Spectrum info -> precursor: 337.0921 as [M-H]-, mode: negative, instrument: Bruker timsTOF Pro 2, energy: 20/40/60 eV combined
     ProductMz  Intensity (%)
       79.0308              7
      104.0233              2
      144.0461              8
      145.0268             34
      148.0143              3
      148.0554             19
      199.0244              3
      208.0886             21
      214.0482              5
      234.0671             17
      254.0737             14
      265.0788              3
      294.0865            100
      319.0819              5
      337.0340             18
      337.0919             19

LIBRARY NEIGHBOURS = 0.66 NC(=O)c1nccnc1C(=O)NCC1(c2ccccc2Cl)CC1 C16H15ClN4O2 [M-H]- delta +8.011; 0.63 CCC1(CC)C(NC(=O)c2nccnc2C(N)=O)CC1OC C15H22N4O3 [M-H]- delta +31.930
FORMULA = C15H13F3N4O2
NEUTRAL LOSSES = CHNO (isocyanic acid) to 294.0865
NAME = N2-{1-[2-(trifluoromethyl)phenyl]ethyl}pyrazine-2,3-dicarboxamide
SMILES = CC(NC(=O)c1nccnc1C(N)=O)c1ccccc1C(F)(F)F
